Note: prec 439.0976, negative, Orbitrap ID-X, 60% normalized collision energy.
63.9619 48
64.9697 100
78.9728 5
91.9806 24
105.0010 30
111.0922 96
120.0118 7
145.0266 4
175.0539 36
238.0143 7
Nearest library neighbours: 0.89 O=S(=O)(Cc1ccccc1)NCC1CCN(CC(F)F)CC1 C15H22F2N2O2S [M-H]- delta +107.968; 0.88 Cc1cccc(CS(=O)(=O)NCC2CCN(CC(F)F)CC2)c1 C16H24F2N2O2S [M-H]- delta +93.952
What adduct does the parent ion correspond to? [M-H]-
Candidate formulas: C17H23F3N2O4S2 (-0.6 ppm), C15H23ClF5N2O3P (-1.4 ppm), C14H21F5N2O6S (+1.9 ppm), C21H15F3N6S (+4.0 ppm); 157 CHNOPSFCl formulas within 5 ppm
Formula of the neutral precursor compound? C17H23F3N2O4S2
Putative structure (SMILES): O=S(=O)(Cc1ccc(C(F)(F)F)cc1)NCC1CCN(S(=O)(=O)C2CC2)CC1
